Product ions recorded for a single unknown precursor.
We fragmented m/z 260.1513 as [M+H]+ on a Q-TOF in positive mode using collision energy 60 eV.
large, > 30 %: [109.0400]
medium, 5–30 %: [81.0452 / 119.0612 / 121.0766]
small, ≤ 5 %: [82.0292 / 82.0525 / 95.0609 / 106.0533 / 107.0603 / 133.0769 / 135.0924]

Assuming [M+H]+, what neutral mass results? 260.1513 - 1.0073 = 259.1440 Da.
8 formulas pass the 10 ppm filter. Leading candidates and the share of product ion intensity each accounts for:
C10H18FN5O2 -1.7 ppm, 89%
C13H17N5O +2.8 ppm, 97%
C11H22N3O2P -3.6 ppm, 89%
C13H17N5O is favoured by the fragmentation data (+2.8 ppm; RDBE 8).
Product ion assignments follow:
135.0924 C8H11N2+, loss of C5H7N3O
121.0766 C7H9N2+, loss of C6H9N3O
119.0612 C7H7N2+, loss of C6H11N3O
109.0400 C5H5N2O+, loss of C8H13N3
82.0292 C4H4NO+, loss of C9H14N4
81.0452 C4H5N2+, loss of C9H13N3O
The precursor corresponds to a C13H17N5O species with structure Cn1cc(C(=O)NCC2CCc3nccn3C2)cn1.
